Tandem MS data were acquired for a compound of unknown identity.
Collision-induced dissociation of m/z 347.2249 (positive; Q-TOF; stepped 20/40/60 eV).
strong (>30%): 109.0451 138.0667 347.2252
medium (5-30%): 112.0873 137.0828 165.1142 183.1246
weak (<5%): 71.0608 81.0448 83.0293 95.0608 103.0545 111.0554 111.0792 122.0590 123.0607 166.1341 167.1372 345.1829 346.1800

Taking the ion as [M+H]+, the neutral mass is 347.2249 - 1.0073 = 346.2176 Da.
Of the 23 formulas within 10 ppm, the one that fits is C19H27FN4O (+2.1 ppm, RDBE 8).
Main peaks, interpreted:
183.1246 C8H15N4O+, loss of C11H13F
138.0667 C6H8N3O+, loss of C13H20FN
112.0873 C5H10N3+, loss of C14H18FNO
109.0451 C7H6F+, loss of C12H22N4O; fluorobenzyl
Possible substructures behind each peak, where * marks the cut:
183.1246 *N(CC)C(=O)c1c(C)nn(C)c1N
138.0667 *C(=O)c1c(C)nn(C)c1N
112.0873 *c1c(C)nn(C)c1N
109.0451 *Cc1ccc(F)cc1
These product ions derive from CCN(C(=O)c1c(C)nn(C)c1N)C(Cc1ccc(F)cc1)C(C)C, molecular formula C19H27FN4O.
